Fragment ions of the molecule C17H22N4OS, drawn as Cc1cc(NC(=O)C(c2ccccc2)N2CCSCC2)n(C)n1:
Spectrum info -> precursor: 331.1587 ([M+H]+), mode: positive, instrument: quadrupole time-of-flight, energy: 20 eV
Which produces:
idx,m/z,Relative [%]
1,192.0848,100
2,200.1190,18
3,228.1136,37
4,331.1592,50
Collision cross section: 176.6
